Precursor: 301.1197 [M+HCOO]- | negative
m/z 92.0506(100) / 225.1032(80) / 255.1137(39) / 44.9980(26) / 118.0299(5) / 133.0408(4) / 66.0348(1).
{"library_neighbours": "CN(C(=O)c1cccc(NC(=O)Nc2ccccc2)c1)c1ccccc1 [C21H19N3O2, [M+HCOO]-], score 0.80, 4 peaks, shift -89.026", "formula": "C15H16N2O2", "precursor_ion": "C16H17N2O4-", "neutral_losses": "CH2O2 (formic acid from the adduct) to 255.1137", "smiles": "N(C(=O)Cc1cccnc1)C(CO)c1ccccc1", "instrument": "Orbitrap ID-X, MSn scans merged into one pseudo-MS2", "collision_energy": "NCE 15/20/40/60 merged"}
